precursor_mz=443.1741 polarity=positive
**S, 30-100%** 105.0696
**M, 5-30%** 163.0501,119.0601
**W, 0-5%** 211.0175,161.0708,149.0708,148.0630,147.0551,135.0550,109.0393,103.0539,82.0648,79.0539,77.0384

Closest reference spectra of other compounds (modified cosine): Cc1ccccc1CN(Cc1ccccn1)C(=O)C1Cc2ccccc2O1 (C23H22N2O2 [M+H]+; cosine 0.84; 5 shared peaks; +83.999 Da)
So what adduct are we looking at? [M+H]+
MolecularFormula: C22H26N4O4S
Precursor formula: C22H27N4O4S+
Unsaturation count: 12
Functional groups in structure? amide; sulfonamide; benzene ring; piperidine; furan; pyrazole
Canonical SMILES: Cc1cccc(CNC(=O)C2CCN(S(=O)(=O)c3ccc(-c4cc(C)[nH]n4)o3)CC2)c1
Compound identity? 1-{[5-(3-METHYL-1H-PYRAZOL-5-YL)FURAN-2-YL]SULFONYL}-N-[(3-METHYLPHENYL)METHYL]PIPERIDINE-4-CARBOXAMIDE
Which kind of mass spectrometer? Orbitrap ID-X
Which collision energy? NCE 60
